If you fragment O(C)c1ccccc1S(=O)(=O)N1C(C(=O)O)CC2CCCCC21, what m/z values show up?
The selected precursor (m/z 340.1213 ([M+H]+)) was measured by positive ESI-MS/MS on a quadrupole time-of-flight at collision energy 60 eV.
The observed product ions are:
124.112 = 0.05 (C8H14N+)
123.044 = 0.03 (C7H7O2+)
95.050 = 0.04 (C6H7O+)
92.026 = 0.03 (C6H4O+)
91.054 = 0.03 (C7H7+)
81.070 = 0.10 (C6H9+)
79.054 = 0.24 (C6H7+)
77.039 = 1.00 (C6H5+)
